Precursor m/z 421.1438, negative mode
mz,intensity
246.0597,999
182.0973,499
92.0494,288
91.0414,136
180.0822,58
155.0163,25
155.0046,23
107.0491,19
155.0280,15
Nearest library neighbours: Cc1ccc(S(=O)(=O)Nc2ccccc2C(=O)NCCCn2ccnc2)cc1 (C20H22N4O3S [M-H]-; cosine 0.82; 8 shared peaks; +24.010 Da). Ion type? [M+HCOO]-. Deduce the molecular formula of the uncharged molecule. C19H24N2O4S. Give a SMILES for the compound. Cc1ccc(S(=O)(=O)N(CCC(=O)NC(C)CO)c2ccccc2)cc1. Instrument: Bruker timsTOF Pro 2. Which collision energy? 60 eV. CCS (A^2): 192.2.
